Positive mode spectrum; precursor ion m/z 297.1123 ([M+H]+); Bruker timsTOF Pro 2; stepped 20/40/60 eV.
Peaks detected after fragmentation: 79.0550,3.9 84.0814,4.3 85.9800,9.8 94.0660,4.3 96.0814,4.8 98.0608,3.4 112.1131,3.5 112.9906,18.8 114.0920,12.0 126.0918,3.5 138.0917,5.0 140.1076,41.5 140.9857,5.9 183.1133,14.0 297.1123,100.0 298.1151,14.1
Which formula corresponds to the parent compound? C13H17ClN4O2. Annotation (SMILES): C1(N2CCOC(CNC(=O)c3ncncc3Cl)C2)CC1.
